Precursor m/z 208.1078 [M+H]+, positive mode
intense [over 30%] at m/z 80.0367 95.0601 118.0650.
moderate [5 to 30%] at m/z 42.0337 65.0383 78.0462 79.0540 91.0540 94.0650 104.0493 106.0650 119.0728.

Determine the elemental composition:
C10H13N3O2
Write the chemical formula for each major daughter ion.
104.0493 C7H6N+, 80.0367 C4H4N2+, 42.0337 C2H4N+
Proposed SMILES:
CN(C)c1cc(C(=O)O)nnc1C1CC1
Instrument:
Orbitrap ID-X
CE:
NCE 60%
